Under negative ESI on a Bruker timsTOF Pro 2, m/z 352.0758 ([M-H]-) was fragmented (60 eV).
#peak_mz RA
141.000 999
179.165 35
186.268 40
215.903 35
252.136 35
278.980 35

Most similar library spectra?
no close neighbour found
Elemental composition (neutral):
C18H15N3O3S
Can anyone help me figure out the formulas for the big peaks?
141.000 C6H5O2S-
Structure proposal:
O=S(=O)(CCNc1ncnc2c1oc1ccccc12)c1ccccc1
